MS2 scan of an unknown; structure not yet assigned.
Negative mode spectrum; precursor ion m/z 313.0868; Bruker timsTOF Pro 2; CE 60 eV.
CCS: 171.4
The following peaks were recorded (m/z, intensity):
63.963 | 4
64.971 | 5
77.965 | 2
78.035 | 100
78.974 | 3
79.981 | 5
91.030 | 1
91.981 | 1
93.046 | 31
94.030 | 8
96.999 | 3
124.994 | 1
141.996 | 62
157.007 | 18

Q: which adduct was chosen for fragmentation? [M-H]-. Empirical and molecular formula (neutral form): C13H18N2O5S. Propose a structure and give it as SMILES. CC1(C)OCCC1CNS(=O)(=O)c1ccc(C(=O)O)nc1. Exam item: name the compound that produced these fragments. 5-{[(2,2-dimethyloxolan-3-yl)methyl]sulfamoyl}pyridine-2-carboxylic acid.
